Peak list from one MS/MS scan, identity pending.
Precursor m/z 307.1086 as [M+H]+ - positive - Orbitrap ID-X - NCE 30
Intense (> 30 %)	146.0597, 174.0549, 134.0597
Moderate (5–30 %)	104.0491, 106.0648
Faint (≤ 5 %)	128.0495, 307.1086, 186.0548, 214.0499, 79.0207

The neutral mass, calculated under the [M+H]+ assumption, is 307.1086 - 1.0073 = 306.1013 Da.
25 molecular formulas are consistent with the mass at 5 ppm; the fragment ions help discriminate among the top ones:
C11H14N8OS +0.6 ppm, 100%
C15H15FN2O4 -0.9 ppm, 99%
C18H14N2O3 +2.9 ppm, 99%
C8H15FN8O2S -3.1 ppm, 100%
Result: C18H14N2O3 (+2.9 ppm, RDBE 13). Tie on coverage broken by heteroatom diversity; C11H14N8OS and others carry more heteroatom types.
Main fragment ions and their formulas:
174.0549 C10H8NO2+, loss of C8H7NO
146.0597 C9H8NO+, loss of C9H7NO2
134.0597 C8H8NO+, loss of C10H7NO2
128.0495 C9H6N+, loss of C9H9NO3
106.0648 C7H8N+, loss of C11H7NO3
104.0491 C7H6N+, loss of C11H9NO3
Formula C18H14N2O3 - structure c1ccc2ccc(C(=O)OCC(=O)Nc3ccccc3)nc2c1.
